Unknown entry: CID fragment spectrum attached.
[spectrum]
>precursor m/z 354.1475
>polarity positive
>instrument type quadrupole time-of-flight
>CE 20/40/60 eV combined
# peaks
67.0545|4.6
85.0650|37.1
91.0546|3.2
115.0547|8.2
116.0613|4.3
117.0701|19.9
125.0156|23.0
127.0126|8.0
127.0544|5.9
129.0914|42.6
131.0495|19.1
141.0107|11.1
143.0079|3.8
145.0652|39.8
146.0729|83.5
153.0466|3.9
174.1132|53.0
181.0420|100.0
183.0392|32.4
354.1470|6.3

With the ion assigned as [M+H]+, the free molecule has mass 354.1475 - 1.0073 = 353.1402.
Accurate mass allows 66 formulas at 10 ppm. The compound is C18H24ClNO4 (+2.4 ppm, 7 rings plus double bonds).
Fragment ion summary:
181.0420 C10H10ClO+, loss of C8H15NO3
174.1132 C8H16NO3+, loss of C10H9ClO
145.0652 C10H9O+, loss of C8H16ClNO3
129.0914 C7H13O2+, loss of C11H12ClNO2
85.0650 C5H9O+, loss of C13H16ClNO3
Likely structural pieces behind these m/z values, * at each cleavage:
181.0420 *C1CCCOc2c(Cl)cccc21
174.1132 *NC(=O)C(C)OCC1CCCO1
145.0652 *c1cccc2c1OCCCC2*
129.0914 *C(C)OCC1CCCO1
The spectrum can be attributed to N-(9-chloro-2,3,4,5-tetrahydro-1-benzoxepin-5-yl)-2-[(oxolan-2-yl)methoxy]propanamide, C18H24ClNO4, CC(OCC1CCCO1)C(=O)NC1CCCOc2c(Cl)cccc21.
